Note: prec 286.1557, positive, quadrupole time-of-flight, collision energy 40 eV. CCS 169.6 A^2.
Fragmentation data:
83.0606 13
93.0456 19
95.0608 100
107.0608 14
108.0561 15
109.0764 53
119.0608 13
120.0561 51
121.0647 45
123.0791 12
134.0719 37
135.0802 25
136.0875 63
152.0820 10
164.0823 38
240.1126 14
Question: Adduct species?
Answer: [M+H]+
Question: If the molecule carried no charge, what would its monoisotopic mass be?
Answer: 285.1477
Question: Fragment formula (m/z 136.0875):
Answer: C7H10N3+
Question: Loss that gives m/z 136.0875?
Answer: C9H10O2
Question: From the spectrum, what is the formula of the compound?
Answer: C16H19N3O2
Question: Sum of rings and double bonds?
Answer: 9
Question: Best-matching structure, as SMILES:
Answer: COc1cccc(C2CN(c3nccnc3C)CCO2)c1
